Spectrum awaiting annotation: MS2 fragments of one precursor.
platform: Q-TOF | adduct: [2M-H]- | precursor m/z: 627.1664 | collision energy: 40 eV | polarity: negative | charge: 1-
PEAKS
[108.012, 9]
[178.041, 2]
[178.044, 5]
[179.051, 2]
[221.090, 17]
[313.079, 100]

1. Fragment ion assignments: 178.044 C8H8N3S-; 108.012 C2H6NO2S-
2. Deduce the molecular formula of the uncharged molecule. C12H18N4O2S2
3. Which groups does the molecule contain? sulfonamide; thiophene; pyrimidine
4. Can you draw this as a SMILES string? CCc1cc2c(NCCNS(=O)(=O)CC)ncnc2s1
